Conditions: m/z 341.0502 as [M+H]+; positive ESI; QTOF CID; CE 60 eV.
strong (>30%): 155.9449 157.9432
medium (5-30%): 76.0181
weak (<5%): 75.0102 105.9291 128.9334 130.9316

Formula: C14H17BrN2O3
Fragments: 155.9449 C5H3BrN+; 76.0181 C5H2N+; 75.0102 C5HN+
Groups: ester, amide, pyridine, aryl bromide
Smiles: CCOC(=O)C(C)N(C(=O)c1ccc(Br)cn1)C1CC1
